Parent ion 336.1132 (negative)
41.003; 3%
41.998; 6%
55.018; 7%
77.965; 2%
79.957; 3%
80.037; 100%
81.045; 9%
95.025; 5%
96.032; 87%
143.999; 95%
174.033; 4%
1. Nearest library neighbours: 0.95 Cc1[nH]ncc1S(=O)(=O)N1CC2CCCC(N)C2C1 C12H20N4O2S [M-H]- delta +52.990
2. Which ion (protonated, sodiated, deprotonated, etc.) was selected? [M-H]-
3. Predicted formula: C14H19N5O3S
4. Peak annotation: 81.045 C4H5N2-; 80.037 C4H4N2-
5. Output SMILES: N1(S(=O)(=O)c2cn[nH]c2C)CCN(c2cc(OC)ccn2)CC1
6. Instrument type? Orbitrap ID-X
7. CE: NCE 60%
